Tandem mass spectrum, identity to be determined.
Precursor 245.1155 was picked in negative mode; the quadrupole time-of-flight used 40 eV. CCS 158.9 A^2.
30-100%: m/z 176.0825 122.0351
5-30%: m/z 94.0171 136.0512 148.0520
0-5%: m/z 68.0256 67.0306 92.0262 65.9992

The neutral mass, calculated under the [M-H]- assumption, is 245.1155 + 1.0073 = 246.1228 Da.
Neutral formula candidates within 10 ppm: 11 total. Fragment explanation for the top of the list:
C11H14N6O -0.5 ppm, 100%
C13H17F3O -1.5 ppm, 85%
C6H14F4N6 +4.8 ppm, 80%
C10H18N2O5 +4.9 ppm, 45%
C8H15FN6O2 -5.2 ppm, 96%
The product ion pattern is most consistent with C11H14N6O (mass error -0.5 ppm, RDBE 8).
Key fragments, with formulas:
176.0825 C9H10N3O-, loss of C2H3N3
148.0520 C7H6N3O-, loss of C4H7N3
136.0512 C6H6N3O-, loss of C5H7N3
122.0351 C5H4N3O-, loss of C6H9N3
92.0262 C4H2N3-, loss of C7H11N3O
68.0256 C2H2N3-, loss of C9H11N3O
67.0306 C3H3N2-, loss of C8H10N4O
Name: 1-(1H-pyrazole-4-carbonyl)-3-(1H-1,2,3-triazol-1-yl)piperidine; Formula: C11H14N6O; SMILES: O=C(c1cn[nH]c1)N1CCCC(n2ccnn2)C1
